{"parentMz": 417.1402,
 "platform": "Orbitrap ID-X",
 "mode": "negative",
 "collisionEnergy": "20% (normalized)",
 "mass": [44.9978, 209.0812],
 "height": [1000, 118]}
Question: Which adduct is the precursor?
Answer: [M+HCOO]-
Question: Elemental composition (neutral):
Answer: C17H24O9
Question: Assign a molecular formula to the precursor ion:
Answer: C18H25O11-
Question: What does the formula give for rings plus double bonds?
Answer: 6
Question: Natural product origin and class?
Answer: Terpenoids; Monoterpenoids
Question: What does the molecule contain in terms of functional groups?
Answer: alcohol, methoxy, glycoside, benzene ring
Question: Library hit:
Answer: Syringin
Question: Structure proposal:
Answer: COc1cc(C=CCO)cc(OC)c1OC1OC(CO)C(O)C(O)C1O
Question: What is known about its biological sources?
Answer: Eleutherococcus senticosus, Viscum album, Magnolia obovata, Magnolia sieboldii and others
